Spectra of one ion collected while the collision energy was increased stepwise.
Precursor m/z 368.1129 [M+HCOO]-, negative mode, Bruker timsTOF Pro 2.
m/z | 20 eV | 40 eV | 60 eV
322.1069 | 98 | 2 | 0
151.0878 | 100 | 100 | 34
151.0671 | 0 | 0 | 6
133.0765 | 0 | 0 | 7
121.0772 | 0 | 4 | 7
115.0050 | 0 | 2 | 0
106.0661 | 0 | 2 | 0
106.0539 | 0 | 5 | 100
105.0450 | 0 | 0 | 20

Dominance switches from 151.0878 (C8H11N2O-) to 106.0539 (C6H6N2-) across the collision energy range.
- Main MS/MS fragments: 322.1069 C14H17ClN5O2-, 151.0878 C8H11N2O-, 106.0539 C6H6N2-, 105.0450 C6H5N2-
- Predicted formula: C14H18ClN5O2
- Suggested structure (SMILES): Cn1cc(Cl)c(CNC(=O)C2CCCOC2c2cn[nH]c2)n1
- Which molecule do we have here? (2R,3R)-N-[(4-chloro-1-methyl-1H-pyrazol-3-yl)methyl]-2-(1H-pyrazol-4-yl)oxane-3-carboxamide
